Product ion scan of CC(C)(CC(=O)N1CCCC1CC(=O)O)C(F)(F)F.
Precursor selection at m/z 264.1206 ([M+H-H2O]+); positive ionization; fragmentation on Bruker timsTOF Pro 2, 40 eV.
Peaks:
#mass/charge,intensity,annotation
68.051,28,C4H6N+
70.065,1000,C4H8N+
85.045,253,C5H6F+
105.051,84,C5H7F2+
153.053,68,C6H8F3O+
CCS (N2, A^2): 148.3
